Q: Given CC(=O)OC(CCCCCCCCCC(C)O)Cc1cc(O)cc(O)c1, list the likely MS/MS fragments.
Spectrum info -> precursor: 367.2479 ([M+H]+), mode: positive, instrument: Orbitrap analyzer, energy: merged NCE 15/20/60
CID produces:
55.0541, 0.12 = C4H7+
67.0540, 0.09 = C5H7+
69.0696, 0.06 = C5H9+
81.0697, 0.08 = C6H9+
95.0854, 0.05 = C7H11+
123.0440, 0.58 = C7H7O2+
149.0598, 0.23 = C9H9O2+
163.0755, 0.25 = C10H11O2+
177.0913, 0.06 = C11H13O2+
289.2166, 1.00 = C19H29O2+
307.2267, 0.05 = C19H31O3+
